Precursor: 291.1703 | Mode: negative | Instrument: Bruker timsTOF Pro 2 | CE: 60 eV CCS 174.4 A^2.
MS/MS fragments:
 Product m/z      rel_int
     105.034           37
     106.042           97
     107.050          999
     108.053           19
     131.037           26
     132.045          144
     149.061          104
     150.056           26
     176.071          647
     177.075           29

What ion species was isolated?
[M-H]-
If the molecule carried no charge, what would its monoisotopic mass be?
292.1787
What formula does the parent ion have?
C16H23N2O3-
Main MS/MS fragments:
176.071 C10H10NO2-, 132.045 C8H6NO-, 107.050 C7H7O-
State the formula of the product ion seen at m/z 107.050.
C7H7O-
For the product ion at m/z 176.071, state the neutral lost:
C6H13NO
Elemental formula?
C16H24N2O3
Detected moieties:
amide; phenol; alcohol; tertiary amine; benzene ring; piperidine
Candidate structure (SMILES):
OCC(CN1CCCCC1)NC(=O)c1cccc(C)c1O
